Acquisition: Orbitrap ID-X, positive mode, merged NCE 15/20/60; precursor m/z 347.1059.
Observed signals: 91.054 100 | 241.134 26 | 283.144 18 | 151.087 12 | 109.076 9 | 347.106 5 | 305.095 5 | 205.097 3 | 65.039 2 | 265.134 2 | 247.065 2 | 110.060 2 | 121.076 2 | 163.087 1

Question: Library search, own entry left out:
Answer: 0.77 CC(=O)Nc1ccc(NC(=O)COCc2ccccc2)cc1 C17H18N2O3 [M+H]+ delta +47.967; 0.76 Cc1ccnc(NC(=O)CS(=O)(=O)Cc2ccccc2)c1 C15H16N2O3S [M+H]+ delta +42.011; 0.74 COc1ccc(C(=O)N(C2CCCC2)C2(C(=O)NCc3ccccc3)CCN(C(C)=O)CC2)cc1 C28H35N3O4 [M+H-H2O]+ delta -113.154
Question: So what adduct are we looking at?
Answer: [M+H]+
Question: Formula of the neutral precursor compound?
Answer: C17H18N2O4S
Question: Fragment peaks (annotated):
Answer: 305.095 C15H17N2O3S+, 151.087 C8H11N2O+, 109.076 C6H9N2+, 91.054 C7H7+
Question: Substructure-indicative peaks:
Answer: 91.054 = benzyl/tropylium
Question: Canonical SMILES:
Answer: CC(=O)Nc1cccc(NC(=O)CS(=O)(=O)Cc2ccccc2)c1
